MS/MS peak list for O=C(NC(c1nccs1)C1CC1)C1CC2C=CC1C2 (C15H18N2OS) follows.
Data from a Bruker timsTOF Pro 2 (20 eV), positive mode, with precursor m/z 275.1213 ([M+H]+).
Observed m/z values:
| ProductMz | RA | ion |
| ---: | ---: | ---: |
| 138.0380 | 100 | C7H8NS+ |
| 209.0750 | 83 | C10H13N2OS+ |
| 275.1211 | 18 | C15H19N2OS+ |
| 93.0706 | 11 | C7H9+ |
| 121.0653 | 7 | C8H9O+ |
| 140.0340 | 6 |  |
| 155.0647 | 5 | C7H11N2S+ |
| 136.0220 | 4 | C7H6NS+ |
CCS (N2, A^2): 161.6
